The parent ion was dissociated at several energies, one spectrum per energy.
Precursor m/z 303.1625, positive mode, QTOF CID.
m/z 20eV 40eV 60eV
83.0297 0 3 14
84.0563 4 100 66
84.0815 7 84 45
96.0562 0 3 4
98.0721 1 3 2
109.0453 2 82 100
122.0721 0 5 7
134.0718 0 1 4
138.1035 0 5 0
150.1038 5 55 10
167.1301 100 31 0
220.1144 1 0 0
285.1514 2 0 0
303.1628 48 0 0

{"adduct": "[M+H]+", "fragments": "109.0453 C7H6F+; 84.0815 C5H10N+; 84.0563 C3H6N3+", "formula": "C16H19FN4O", "smiles": "[nH]1nc(C2CCCCN2C(=O)Cc2ccccc2F)nc1C", "name": "2-(2-fluorophenyl)-1-[2-(5-methyl-1H-1,2,4-triazol-3-yl)piperidin-1-yl]ethan-1-one"}
